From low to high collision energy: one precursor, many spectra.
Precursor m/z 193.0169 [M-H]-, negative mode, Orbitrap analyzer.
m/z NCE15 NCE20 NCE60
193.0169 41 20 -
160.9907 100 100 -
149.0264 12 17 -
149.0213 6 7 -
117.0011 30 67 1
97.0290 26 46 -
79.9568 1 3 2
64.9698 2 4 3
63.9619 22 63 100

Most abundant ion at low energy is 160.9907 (C5H5O4S-); at high energy it is 63.9619 (O2S-).
{"formula": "C6H10O5S", "smiles": "COC1(C(=O)O)CCS(=O)(=O)C1"}
